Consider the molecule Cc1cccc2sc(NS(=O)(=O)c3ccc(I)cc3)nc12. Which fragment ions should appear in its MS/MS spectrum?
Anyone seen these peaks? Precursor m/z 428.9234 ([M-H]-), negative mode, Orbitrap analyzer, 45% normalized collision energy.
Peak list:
strong (>30%): 126.905 [I-] 162.026 [C8H6N2S-] 266.899 [C6H4IO2S-]
medium (5-30%): 178.021 218.932 428.925 [C14H10IN2O2S2-]
weak (<5%): 161.018 [C8H5N2S-]
